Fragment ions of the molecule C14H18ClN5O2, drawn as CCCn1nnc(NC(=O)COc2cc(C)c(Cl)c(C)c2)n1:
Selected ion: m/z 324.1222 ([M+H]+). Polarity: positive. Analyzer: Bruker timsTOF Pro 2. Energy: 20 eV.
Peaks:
STRONG, >30%:
126.0415 [C3H4N5O+]	128.0936 [C4H10N5+]	168.0885 [C6H10N5O+]	169.0420 [C9H10ClO+]	306.1119 [C14H17ClN5O+]	324.1227 [C14H19ClN5O2+]
MEDIUM, 5-30%:
86.0461 [CH4N5+]	140.0935 [C5H10N5+]	169.0959	197.0371 [C10H10ClO2+]	236.0588	264.0649 [C11H11ClN5O+]	282.0756 [C11H13ClN5O2+]	296.1274 [C13H19ClN5O+]
